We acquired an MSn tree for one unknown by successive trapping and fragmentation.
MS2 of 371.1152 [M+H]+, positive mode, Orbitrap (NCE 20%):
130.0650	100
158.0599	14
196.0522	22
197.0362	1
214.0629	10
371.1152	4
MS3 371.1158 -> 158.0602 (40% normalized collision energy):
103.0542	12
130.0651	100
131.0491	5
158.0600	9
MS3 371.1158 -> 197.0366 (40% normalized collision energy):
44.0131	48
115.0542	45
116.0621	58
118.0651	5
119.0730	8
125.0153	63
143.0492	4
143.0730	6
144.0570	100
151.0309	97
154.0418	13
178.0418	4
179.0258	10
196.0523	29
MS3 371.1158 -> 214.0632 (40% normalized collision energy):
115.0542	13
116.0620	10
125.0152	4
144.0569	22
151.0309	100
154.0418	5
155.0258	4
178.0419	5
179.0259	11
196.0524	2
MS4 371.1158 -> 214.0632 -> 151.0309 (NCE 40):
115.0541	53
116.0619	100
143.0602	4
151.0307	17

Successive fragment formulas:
C20H20ClN2O3+ -(C10H12ClNO2)-> C10H8NO+
C20H20ClN2O3+ -(C10H10N2O)-> C10H10ClO2+
C20H20ClN2O3+ -(C10H7NO)-> C10H13ClNO2+ -(CH5NO2)-> C9H8Cl+
Deduce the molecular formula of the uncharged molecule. C20H19ClN2O3
Best-matching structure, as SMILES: O=C(O)CC(CNC(=O)Cc1c[nH]c2ccccc12)c1ccc(Cl)cc1
